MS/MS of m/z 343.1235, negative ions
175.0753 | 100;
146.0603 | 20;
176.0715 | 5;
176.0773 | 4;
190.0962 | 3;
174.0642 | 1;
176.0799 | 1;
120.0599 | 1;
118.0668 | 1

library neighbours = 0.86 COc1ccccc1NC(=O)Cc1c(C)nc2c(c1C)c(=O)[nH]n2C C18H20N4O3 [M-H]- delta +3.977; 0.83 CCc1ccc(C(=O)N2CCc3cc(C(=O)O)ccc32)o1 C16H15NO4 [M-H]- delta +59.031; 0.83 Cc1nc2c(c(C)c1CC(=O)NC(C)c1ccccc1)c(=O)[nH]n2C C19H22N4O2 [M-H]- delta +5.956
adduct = [M-H]-
candidate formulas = C17H20N4O2S (+0.2 ppm), C12H23F3N4S2 (-2.5 ppm), C16H24O6S (+4.1 ppm), C17H17FN4O3 (+6.7 ppm); 69 CHNOPSFCl formulas within 10 ppm
formula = C17H20N4O2S
precursor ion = C17H19N4O2S-
groups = amide, pyridine, thiophene, pyrazole
smiles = Cc1ccsc1CNC(=O)Cc1c(C)nc2c(c1C)c(=O)[nH]n2C
instrument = Bruker timsTOF Pro 2
collision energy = 60 eV
ccs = 183.3
